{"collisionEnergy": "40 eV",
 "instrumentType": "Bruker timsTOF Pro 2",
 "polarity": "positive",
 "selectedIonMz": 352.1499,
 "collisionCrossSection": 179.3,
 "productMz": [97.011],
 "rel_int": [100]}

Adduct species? [M+H]+. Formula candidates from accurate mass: C10H22N7O5P (+1.8 ppm), C17H22FN3O2S (+2.7 ppm), C11H23Cl2N9 (-7.8 ppm); 63 CHNOPSFCl formulas within 10 ppm. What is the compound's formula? C17H22FN3O2S. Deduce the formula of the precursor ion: C17H23FN3O2S+. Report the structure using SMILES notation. Cc1noc(C)c1C(=O)N(C)CC1CC(F)CN1Cc1cccs1.
